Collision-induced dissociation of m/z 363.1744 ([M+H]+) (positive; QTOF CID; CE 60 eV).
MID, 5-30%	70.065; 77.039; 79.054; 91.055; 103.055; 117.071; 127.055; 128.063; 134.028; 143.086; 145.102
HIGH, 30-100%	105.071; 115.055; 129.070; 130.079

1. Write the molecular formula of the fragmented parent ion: C19H27N2O3S+
2. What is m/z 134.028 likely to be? C4H8NO2S+
3. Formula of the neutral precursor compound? C19H26N2O3S
4. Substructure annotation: amide; sulfonamide; benzene ring
5. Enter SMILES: O=S1(=O)CCCN1CC(=O)N(C1CC1)C1CC(c2ccccc2C)C1
6. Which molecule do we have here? N-cyclopropyl-2-(1,1-dioxo-1lambda6,2-thiazolidin-2-yl)-N-[3-(2-methylphenyl)cyclobutyl]acetamide
